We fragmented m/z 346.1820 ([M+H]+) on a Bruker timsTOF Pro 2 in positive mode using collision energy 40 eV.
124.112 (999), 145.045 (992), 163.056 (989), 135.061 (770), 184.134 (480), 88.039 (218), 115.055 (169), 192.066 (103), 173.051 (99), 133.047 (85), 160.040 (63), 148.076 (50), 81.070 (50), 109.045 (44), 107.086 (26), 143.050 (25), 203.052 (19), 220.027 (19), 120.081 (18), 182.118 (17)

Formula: C20H24FNO3
Name: methyl 1-[2-(4-fluorophenyl)cyclopropanecarbonyl]-octahydro-1H-indole-2-carboxylate
Smiles: COC(=O)C1CC2CCCCC2N1C(=O)C1CC1c1ccc(F)cc1
